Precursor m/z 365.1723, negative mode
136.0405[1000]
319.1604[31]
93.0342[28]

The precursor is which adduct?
[M+HCOO]-
Which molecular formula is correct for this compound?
C17H24N2O4
Formula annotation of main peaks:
136.0405 C7H6NO2-
Translate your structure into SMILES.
NC(=O)c1ccc(OCCC(=O)N2CCCCC(CO)C2)cc1
Substance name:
4-{3-[3-(hydroxymethyl)azepan-1-yl]-3-oxopropoxy}benzamide
Instrument:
Bruker timsTOF Pro 2
Energy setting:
20 eV
CCS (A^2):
184.8
